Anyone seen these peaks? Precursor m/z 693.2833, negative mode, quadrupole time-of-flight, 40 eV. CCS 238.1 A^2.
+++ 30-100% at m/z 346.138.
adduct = [2M-H]-
neutral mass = 347.1445
formula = C18H19F2N3O2
